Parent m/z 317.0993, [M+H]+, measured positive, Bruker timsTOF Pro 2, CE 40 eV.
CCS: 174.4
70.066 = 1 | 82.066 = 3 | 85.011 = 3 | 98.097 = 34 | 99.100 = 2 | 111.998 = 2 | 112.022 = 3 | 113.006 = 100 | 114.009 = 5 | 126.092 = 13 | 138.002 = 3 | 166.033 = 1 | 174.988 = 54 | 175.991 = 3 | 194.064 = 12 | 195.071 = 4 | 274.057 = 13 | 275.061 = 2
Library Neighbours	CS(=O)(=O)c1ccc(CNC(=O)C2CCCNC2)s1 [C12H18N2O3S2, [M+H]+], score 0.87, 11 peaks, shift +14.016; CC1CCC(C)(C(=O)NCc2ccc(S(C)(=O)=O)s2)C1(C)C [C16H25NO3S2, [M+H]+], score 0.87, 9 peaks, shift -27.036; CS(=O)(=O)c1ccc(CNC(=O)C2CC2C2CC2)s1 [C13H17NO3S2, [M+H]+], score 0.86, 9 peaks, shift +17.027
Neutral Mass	316.0915
Candidate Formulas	C21H16OS (-0.5 ppm), C13H20N2O3S2 (+1.5 ppm), C12H17ClN4O4 (-5.7 ppm), C15H18F2O3S (-7.7 ppm), C11H11F3N6O2 (+7.8 ppm); 64 CHNOPSFCl formulas within 10 ppm
Formula	C13H20N2O3S2
Precursor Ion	C13H21N2O3S2+
Smiles	CC1NCCCC1C(=O)NCc1ccc(S(C)(=O)=O)s1
